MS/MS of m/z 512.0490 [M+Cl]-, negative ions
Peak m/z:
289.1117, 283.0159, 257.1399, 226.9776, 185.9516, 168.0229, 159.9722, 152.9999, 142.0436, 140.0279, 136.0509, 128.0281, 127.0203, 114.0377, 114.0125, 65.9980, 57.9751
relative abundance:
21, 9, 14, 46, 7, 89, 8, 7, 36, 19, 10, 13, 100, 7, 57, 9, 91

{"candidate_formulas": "C21H21Cl2N5O2S (+0.6 ppm), C17H22ClFN5O4PS (-1.4 ppm), C25H17FNO6P (+3.9 ppm), C30H11F4NO (+4.0 ppm), C11H20F5N5O6S2 (+4.4 ppm); 207 CHNOPSFCl formulas within 5 ppm", "formula": "C21H21Cl2N5O2S", "fragments": "168.0229 C8H7ClNO-, 114.0125 C3H4N3S-, 57.9751 CNS-", "smiles": "C(=O)(Cc1nnc(SCC(=O)NC(C)c2ccccc2)n1C)Nc1ccc(Cl)c(Cl)c1", "instrument": "Orbitrap ID-X", "collision_energy": "NCE 60%"}
